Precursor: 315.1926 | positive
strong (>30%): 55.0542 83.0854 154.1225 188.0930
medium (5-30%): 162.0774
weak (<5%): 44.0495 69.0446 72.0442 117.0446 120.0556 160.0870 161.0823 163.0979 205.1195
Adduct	[M+H]+
Formula	C16H22N6O
Fragments	188.0930 C9H10N5+, 154.1225 C9H16NO+, 83.0854 C6H11+
Smiles	O=C(NCCNc1ccc(-n2cccn2)nn1)C1CCCCC1
Instrument	Orbitrap ID-X
Collision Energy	NCE 60%
